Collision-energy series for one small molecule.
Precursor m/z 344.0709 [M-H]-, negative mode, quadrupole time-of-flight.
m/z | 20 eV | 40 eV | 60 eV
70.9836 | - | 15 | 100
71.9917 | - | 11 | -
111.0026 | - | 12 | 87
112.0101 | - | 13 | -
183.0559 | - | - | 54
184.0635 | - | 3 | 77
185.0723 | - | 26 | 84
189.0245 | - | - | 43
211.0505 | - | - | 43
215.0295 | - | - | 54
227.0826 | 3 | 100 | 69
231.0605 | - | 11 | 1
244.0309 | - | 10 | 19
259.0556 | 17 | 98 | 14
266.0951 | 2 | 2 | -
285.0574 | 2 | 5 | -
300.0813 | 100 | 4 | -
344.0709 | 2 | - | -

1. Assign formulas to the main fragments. 300.0813 C15H14N3O2S-, 259.0556 C13H11N2O2S-, 244.0309 C12H8N2O2S-, 231.0605 C12H11N2OS-, 215.0295 C11H7N2OS-, 185.0723 C11H9N2O-, 183.0559 C11H7N2O-, 112.0101 C4H4N2S-
2. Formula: C16H15N3O4S
3. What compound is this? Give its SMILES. CN1C(=O)CCc2cc(C(=O)NCc3nc(C(=O)O)cs3)ccc21
